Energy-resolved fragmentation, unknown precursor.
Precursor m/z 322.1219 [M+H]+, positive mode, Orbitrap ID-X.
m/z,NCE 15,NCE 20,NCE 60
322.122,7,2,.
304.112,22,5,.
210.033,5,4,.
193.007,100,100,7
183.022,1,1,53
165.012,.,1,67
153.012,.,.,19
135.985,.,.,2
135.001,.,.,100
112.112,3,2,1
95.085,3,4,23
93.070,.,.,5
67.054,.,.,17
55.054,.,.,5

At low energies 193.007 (C8H5N2O2S+) dominates the spectrum; 135.001 (C6H3N2S+) does so at high energies.
Formula: C15H19N3O3S
Smiles: O=C(Cn1cnc2sccc2c1=O)NCC1(O)CCCCC1
